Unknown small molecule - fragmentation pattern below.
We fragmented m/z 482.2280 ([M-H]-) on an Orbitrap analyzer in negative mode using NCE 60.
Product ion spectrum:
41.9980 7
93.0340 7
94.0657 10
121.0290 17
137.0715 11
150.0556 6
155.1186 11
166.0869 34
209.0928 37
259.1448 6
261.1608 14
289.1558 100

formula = C26H33N3O6
smiles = CCOC(=O)c1c(C)[nH]c(C(=O)N2CCC(C(C)C(=O)NCc3ccc4c(c3)OCO4)CC2)c1C
